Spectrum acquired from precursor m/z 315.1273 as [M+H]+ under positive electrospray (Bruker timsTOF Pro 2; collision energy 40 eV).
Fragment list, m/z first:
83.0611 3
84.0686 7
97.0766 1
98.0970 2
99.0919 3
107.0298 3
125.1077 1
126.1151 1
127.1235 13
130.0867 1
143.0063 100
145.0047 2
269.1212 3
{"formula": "C15H20ClFN2O2", "smiles": "CCC(C(=O)O)N1CCN(Cc2ccc(F)cc2Cl)CC1"}
